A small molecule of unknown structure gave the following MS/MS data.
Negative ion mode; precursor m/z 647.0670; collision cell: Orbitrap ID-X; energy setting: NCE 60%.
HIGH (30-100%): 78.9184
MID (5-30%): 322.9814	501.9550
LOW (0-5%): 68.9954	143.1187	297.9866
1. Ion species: [M-H]-
2. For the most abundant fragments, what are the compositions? 501.9550 C24H14Br2N3-, 322.9814 C16H8BrN2O-, 78.9184 Br-
3. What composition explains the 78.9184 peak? Br-
4. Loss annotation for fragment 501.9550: C7H15NO2
5. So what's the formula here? C31H30Br2N4O2
6. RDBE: 18
7. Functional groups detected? amide, tertiary amine, benzene ring, pyridine, aryl bromide
8. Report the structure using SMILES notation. CCN(CC)CCC(=O)N1N=C(c2c(-c3ccccc3)c3cc(Br)ccc3[nH]c2=O)CC1c1ccc(Br)cc1
